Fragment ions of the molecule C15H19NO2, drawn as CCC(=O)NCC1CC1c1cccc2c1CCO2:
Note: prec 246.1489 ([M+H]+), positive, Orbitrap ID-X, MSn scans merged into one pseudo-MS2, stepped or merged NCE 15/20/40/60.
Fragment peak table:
mz 173.096 | int 1.00 | ion C12H13O+
mz 190.122 | int 0.17 | ion C12H16NO+
mz 158.072 | int 0.16 | ion C11H10O+
mz 115.054 | int 0.12 | ion C9H7+
mz 246.149 | int 0.11 | ion C15H20NO2+
mz 145.065 | int 0.11 | ion C10H9O+
mz 131.049 | int 0.09 | ion C9H7O+
mz 129.070 | int 0.09 | ion C10H9+
mz 105.070 | int 0.08 | ion C8H9+
mz 128.062 | int 0.08 | ion C10H8+
mz 117.070 | int 0.07 | ion C9H9+
mz 91.054 | int 0.05 | ion C7H7+
